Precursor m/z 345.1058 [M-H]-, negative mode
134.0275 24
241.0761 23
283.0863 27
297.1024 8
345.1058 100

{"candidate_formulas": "C12H24ClFN2O4S (+0.4 ppm), C13H22N4O3S2 (-0.7 ppm), C21H18N2OS (-2.6 ppm), C10H23FN4O4S2 (-4.0 ppm), C13H16F6N2O2 (+4.3 ppm); 46 CHNOPSFCl formulas within 5 ppm", "formula": "C13H22N4O3S2", "fragments": "283.0863 C11H15N4O3S-, 241.0761 C9H13N4O2S-, 134.0275 C4H8NO2S-", "smiles": "CSCC(C)(O)CNc1ccc(S(=O)(=O)NCC2CC2)nn1", "instrument": "Orbitrap ID-X", "collision_energy": "NCE 20"}
